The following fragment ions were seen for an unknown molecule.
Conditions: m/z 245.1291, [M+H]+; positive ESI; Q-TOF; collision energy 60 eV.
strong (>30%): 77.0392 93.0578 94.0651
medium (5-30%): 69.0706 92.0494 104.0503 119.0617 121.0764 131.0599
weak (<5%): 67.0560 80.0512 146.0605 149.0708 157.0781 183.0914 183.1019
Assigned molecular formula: C14H16N2O2
Structure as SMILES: O=C1CN(C(=O)C2CCCC2)c2ccccc2N1
